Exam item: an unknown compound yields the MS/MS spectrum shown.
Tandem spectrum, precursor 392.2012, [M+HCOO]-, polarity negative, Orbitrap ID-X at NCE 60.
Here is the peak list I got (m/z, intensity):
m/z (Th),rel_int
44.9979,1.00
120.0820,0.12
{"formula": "C19H29N3OS", "smiles": "C1CSCC1N1CCC(CNC(=O)Nc2ccc(C)c(C)c2)CC1"}
